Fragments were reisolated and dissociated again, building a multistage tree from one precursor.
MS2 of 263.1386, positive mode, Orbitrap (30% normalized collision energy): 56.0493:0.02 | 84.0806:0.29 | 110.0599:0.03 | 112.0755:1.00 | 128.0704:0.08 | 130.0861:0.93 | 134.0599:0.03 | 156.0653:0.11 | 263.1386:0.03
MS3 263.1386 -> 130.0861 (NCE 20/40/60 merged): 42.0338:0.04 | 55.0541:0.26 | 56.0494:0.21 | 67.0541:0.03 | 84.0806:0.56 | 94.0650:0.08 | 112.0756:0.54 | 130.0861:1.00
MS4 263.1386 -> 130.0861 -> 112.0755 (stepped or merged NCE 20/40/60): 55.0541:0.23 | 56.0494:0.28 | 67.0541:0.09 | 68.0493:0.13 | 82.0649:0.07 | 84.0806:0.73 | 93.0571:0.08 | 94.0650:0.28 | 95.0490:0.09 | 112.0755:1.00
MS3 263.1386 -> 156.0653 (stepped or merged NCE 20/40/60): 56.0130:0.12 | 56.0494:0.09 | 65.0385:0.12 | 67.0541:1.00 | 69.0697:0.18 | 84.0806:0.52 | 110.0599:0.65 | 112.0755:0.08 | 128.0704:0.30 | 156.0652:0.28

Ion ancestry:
C14H19N2O3+ -(C8H7NO)-> C6H12NO2+ -(H2O)-> C6H10NO+
C14H19N2O3+ -(C7H9N)-> C7H10NO3+
Adduct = [M+H]+
Formula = C14H18N2O3
Name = 1-[(3-methylphenyl)carbamoyl]piperidine-4-carboxylic acid
Smiles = Cc1cccc(NC(=O)N2CCC(C(=O)O)CC2)c1
